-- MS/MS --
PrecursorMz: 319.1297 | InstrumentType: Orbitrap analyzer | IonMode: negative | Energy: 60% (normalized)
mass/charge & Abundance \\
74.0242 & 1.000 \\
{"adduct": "[M-H]-", "formula": "C16H20N2O5", "diagnostic_ions": "74.0242 = glycinate", "smiles": "O=C(O)CNC(=O)Cc1ccc(NC(=O)C2CCCCO2)cc1"}
